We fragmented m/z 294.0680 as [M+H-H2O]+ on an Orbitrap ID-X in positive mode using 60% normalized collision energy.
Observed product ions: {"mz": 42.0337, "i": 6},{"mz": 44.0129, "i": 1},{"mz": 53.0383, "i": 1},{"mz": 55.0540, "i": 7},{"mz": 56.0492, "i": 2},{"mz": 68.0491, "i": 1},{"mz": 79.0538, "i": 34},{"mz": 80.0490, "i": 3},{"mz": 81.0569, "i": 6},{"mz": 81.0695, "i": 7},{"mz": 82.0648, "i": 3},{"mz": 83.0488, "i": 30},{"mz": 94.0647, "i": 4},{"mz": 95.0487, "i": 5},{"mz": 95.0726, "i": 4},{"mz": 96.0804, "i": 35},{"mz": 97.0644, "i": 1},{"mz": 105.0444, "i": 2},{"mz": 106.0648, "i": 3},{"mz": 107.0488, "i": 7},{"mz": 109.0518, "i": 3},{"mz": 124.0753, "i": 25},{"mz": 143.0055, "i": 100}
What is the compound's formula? C15H15ClFNO3
Annotated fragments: 143.0055 C7H5ClF+; 124.0753 C7H10NO+; 107.0488 C7H7O+; 96.0804 C6H10N+; 83.0488 C5H7O+; 81.0695 C6H9+; 79.0538 C6H7+; 55.0540 C4H7+
Structure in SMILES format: CC(O)(CNC(=O)Cc1c(F)cccc1Cl)c1ccco1
